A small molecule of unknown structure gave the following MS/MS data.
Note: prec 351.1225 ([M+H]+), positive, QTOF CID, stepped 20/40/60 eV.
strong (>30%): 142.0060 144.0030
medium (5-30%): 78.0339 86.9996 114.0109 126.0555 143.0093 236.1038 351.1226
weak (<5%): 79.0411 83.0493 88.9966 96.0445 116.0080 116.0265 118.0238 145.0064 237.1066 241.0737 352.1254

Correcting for [M+H]+, the parent compound comes out at 351.1225 - 1.0073 = 350.1152 Da.
Mass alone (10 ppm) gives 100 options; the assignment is C16H19ClN4O3, error +1.9 ppm, RDBE 9.
My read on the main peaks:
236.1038 C11H14N3O3+, loss of C5H6ClN
142.0060 C6H5ClNO+, loss of C10H15N3O2
126.0555 C6H8NO2+, loss of C10H12ClN3O
116.0265 C5H7ClN+, loss of C11H13N3O3
114.0109 C5H5ClN+, loss of C11H15N3O3
83.0493 C5H7O+, loss of C11H13ClN4O2
78.0339 C5H4N+, loss of C11H16ClN3O3
Substructure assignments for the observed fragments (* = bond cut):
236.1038 *C(=O)NCC1CCOC1c1nc(C2CC2)no1
142.0060 *C(=O)c1cc(Cl)cn1C
126.0555 *C(=O)NCC1CCOC1*
116.0265 *c1cc(Cl)cn1C
Compound: Cn1cc(Cl)cc1C(=O)NCC1CCOC1c1nc(C2CC2)no1; Formula: C16H19ClN4O3
